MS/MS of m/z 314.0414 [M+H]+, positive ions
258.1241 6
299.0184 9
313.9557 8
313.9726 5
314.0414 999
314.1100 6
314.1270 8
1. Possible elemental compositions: C15H11N3OS2 (-0.7 ppm), C9H10F3N3O4S (-0.9 ppm), C8H13Cl2N5O4 (-1.1 ppm), C12H9F2N3O3S (+2.7 ppm), C6H11F4N3O5S (-4.6 ppm); 37 CHNOPSFCl formulas within 5 ppm
2. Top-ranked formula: C15H11N3OS2
3. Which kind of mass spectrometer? Orbitrap ID-X
4. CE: NCE 20%
